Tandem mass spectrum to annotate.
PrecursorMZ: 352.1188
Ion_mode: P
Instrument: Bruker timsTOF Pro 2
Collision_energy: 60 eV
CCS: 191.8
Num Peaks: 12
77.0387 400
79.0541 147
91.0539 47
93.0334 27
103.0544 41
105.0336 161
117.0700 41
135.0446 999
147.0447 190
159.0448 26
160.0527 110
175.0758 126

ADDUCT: [M+H]+
FORMULA: C20H17NO5
SMILES: CCc1ccc2oc(C(=O)NCc3ccc4c(c3)OCO4)cc(=O)c2c1
